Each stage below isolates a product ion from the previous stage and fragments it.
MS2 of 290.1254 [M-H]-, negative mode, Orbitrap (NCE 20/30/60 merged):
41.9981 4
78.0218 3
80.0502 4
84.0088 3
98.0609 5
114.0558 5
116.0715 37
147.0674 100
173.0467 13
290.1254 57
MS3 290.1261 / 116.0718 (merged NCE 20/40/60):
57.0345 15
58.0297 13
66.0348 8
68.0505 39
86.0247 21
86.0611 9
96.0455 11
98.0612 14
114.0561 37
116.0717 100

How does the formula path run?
C13H16N5O3-, minus C8H6N4O gives C5H10NO2-
{"formula": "C13H17N5O3", "smiles": "Cc1nc2ccc(NC(=O)N3CC(O)CC3CO)cn2n1", "name": "(2S,4S)-4-hydroxy-2-(hydroxymethyl)-N-{2-methyl-[1,2,4]triazolo[1,5-a]pyridin-6-yl}pyrrolidine-1-carboxamide"}
